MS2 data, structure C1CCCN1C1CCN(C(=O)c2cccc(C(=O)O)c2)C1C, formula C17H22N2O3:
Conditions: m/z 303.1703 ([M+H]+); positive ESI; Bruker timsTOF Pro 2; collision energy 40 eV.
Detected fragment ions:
s (> 30 %): 149.024. m (5–30 %): 138.128 / 121.029.
